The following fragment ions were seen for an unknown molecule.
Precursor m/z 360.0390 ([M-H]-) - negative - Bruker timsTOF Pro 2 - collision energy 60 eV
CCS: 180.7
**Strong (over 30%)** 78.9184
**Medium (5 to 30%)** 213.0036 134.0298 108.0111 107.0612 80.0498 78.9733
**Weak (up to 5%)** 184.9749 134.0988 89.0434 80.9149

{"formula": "C13H20BrN3O2S", "smiles": "CCS(=O)(=O)NC1CCN(c2ccc(Br)c(C)n2)CC1"}
